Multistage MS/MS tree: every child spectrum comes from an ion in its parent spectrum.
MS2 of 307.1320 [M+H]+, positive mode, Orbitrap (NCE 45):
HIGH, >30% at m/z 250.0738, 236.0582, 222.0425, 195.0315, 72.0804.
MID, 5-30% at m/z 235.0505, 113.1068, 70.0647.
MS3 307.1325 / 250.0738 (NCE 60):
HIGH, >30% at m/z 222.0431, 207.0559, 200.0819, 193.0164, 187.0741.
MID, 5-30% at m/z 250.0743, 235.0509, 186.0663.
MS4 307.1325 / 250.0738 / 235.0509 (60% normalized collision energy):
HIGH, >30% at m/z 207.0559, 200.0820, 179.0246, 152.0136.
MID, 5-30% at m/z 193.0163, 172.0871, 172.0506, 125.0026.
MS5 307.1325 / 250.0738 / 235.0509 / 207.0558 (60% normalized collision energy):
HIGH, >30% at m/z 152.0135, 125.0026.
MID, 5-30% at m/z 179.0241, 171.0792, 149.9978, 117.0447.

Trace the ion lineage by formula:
C15H20ClN4O+, minus C3H7N gives C12H13ClN3O+, minus CH3 gives C11H10ClN3O+, minus CO gives C10H10ClN3+
FORMULA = C15H19ClN4O
SMILES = c1(N2CCCN(C)CC2)ncnc2cc(OC)c(Cl)cc12
